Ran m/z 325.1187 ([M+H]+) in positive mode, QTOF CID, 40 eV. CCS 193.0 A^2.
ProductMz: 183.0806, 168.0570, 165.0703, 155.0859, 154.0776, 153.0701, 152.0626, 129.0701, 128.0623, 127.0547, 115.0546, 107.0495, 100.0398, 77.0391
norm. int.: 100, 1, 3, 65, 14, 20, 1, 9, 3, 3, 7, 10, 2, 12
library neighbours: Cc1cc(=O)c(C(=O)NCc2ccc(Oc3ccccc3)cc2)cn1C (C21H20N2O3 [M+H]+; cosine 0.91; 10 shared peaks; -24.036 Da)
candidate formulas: C18H16N2O4 (+1.3 ppm), C11H13F5N6 (-2.4 ppm), C16H21FN2S2 (-4.9 ppm), C11H21N2O7P (+8.6 ppm); 61 CHNOPSFCl formulas within 10 ppm
formula: C18H16N2O4
precursor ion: C18H17N2O4+
fragments: 183.0806 C13H11O+, 155.0859 C12H11+, 154.0776 C12H10+, 153.0701 C12H9+, 77.0391 C6H5+
smiles: Cn1oc(C(=O)NCc2ccc(Oc3ccccc3)cc2)cc1=O
